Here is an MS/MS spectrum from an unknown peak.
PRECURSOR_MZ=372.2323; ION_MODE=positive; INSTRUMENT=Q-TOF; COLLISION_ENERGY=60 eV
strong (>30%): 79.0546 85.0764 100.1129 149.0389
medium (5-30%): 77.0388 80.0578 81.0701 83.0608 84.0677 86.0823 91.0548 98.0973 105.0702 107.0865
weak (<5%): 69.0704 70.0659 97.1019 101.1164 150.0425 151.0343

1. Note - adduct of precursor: [M+H]+
2. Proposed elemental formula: C18H33N3O3S
3. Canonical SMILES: O=C(CCC1CCCC1)N1CCN(S(=O)(=O)N2CCCCCC2)CC1
